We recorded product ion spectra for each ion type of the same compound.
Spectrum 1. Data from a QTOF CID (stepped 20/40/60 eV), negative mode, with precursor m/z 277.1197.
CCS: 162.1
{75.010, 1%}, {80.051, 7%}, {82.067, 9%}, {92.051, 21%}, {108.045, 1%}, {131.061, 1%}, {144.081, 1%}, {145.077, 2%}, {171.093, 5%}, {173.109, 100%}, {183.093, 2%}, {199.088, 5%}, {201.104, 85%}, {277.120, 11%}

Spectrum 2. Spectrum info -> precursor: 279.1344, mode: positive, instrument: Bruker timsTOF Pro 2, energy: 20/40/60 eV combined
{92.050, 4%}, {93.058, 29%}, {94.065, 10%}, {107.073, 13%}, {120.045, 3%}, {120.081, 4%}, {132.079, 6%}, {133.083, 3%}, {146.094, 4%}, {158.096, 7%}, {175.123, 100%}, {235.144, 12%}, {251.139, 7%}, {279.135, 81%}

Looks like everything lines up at 278.1270 from 277.1197 as [M-H]-; 278.1271 from 279.1344 as [M+H]+ neutral.
Q: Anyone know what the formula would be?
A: C14H18N2O4
Q: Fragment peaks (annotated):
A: from the [M-H]- precursor, 201.104 C12H13N2O-; 173.109 C11H13N2-; 92.051 C6H6N-; 82.067 C5H8N-; 80.051 C5H6N-
Q: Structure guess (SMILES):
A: COCC1(C(=O)O)CCCN1C(=O)c1ccnc(C)c1
Q: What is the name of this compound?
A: 2-(methoxymethyl)-1-(2-methylpyridine-4-carbonyl)pyrrolidine-2-carboxylic acid
